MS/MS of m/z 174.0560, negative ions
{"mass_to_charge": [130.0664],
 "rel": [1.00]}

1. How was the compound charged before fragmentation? [M-H]-
2. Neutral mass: 175.0633
3. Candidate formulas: C10H9NO2 (-0.3 ppm), C5H10ClN5 (+4.6 ppm)
4. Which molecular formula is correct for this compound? C10H9NO2
5. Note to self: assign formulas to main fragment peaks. 130.0664 C9H8N-
6. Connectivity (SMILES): Cc1[nH]c2ccccc2c1C(=O)O
7. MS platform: Orbitrap ID-X
8. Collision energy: NCE 30
